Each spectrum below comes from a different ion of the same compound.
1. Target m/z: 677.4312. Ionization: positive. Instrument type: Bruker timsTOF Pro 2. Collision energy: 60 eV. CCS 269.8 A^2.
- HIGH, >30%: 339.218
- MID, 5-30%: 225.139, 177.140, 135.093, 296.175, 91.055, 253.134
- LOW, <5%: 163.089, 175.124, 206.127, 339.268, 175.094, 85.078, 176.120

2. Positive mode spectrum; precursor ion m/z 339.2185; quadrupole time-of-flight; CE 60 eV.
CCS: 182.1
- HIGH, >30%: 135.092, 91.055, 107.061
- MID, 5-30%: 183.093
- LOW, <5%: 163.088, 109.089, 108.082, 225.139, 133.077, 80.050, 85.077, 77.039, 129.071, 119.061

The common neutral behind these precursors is 338.2120 from 677.4312 as [2M+H]+; 338.2112 from 339.2185 as [M+H]+.
Formula: C20H26N4O
Fragments: from the [M+H]+ precursor, 183.093 C12H11N2+; 163.088 C9H11N2O+; 135.092 C8H11N2+; 107.061 C6H7N2+; 91.055 C7H7+
Smiles: O=C(Cc1cnn2c1CCCC2)N1CCN(Cc2ccccc2)CC1
